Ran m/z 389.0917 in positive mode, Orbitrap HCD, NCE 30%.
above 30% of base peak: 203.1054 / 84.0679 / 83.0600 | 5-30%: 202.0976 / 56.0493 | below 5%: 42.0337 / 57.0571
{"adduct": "[M+H]+", "formula": "C17H16N4O5S", "smiles": "Cc1c(NS(=O)(=O)c2ccccc2[N+](=O)[O-])c(=O)n(-c2ccccc2)n1C"}
